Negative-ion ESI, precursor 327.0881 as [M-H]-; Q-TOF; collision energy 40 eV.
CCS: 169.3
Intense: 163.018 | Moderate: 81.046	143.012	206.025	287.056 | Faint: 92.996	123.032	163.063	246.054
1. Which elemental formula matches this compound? C14H12F4N4O
2. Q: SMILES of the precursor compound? C(F)(F)(F)c1cc(C(=O)NCc2nncn2C2CC2)ccc1F
